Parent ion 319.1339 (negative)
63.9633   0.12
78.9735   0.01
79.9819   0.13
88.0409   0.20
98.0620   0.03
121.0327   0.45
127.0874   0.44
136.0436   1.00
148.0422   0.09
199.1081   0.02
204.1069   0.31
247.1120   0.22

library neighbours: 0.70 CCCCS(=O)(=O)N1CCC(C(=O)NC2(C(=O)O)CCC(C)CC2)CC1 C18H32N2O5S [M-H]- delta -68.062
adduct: [M-H]-
neutral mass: 320.1406
formula: C13H24N2O5S
fragments: 136.0436 C4H10NO2S-, 127.0874 C6H11N2O-, 121.0327 C4H9O2S-
smiles: CCCCS(=O)(=O)N1CCC(C(=O)NCCC(=O)O)CC1
instrument: Bruker timsTOF Pro 2
collision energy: 40 eV
ccs: 170.7
